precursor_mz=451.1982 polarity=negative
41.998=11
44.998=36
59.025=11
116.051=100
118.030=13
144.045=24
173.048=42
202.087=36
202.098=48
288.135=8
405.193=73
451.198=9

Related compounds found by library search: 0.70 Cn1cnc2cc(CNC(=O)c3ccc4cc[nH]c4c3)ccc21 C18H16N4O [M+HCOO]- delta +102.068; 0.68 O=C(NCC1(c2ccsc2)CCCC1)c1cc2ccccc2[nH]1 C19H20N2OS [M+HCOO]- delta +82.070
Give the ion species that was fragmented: [M+HCOO]-
Possible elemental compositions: C17H33F3O5S (-0.2 ppm), C11H26F4N10S (+0.3 ppm), C23H26N4O3 (-1.2 ppm), C17H31ClN4O5 (+4.2 ppm), C19H35Cl2F3O (-4.2 ppm); 49 CHNOPSFCl formulas within 5 ppm
Neutral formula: C23H26N4O3
Contained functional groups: lactam; urea; benzene ring; indole
Identify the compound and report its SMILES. CCOc1ccc(N2CC(NC(=O)NCCn3ccc4ccccc43)CC2=O)cc1
Instrument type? Orbitrap ID-X, MSn scans merged into one pseudo-MS2
Collision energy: merged NCE 15/20/40/60
